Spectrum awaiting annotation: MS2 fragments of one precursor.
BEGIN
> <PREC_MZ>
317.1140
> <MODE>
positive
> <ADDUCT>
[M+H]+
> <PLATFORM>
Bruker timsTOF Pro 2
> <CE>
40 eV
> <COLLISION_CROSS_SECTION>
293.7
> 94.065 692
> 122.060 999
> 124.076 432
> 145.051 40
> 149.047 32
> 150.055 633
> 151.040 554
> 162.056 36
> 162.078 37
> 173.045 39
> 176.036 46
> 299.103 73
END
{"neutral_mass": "316.1059", "precursor_ion": "C16H17N2O5+", "fragments": "151.040 C8H7O3+, 150.055 C8H8NO2+, 124.076 C7H10NO+, 122.060 C7H8NO+, 94.065 C6H8N+", "formula": "C16H16N2O5", "rdbe": "10", "groups": "carboxylic acid, amide, methoxy, benzene ring", "smiles": "COc1cc(NC(=O)c2oc(C3CC3)nc2C)ccc1C(=O)O"}
